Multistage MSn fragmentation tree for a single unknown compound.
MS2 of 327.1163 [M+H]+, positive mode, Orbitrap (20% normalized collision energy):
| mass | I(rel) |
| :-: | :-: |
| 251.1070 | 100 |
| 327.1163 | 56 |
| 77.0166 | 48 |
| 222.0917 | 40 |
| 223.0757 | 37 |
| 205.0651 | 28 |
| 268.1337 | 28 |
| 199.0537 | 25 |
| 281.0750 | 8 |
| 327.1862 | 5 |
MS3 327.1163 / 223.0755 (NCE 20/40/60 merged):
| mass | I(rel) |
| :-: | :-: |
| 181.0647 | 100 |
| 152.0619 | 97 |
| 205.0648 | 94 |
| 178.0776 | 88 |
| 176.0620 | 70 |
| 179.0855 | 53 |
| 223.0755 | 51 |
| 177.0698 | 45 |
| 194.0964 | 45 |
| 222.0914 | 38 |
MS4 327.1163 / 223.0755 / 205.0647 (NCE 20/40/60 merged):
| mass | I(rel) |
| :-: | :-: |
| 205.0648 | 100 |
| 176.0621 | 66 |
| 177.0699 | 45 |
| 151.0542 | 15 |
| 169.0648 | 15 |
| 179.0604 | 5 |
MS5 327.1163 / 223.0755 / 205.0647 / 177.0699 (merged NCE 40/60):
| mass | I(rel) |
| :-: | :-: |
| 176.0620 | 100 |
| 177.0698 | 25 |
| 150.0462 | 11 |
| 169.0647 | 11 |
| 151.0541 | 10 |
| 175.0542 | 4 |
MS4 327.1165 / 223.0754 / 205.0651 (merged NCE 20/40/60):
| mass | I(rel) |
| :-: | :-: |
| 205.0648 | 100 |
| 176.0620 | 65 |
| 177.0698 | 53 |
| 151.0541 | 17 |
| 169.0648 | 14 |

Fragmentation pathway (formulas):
C18H19N2O2S+, minus C3H8N2S gives C15H11O2+, minus H2O gives C15H9O+, minus CO gives C14H9+
Composition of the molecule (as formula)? C18H18N2O2S. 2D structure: CCOC(=O)C1=C(C)NC(=S)NC1c1ccc2ccccc2c1.
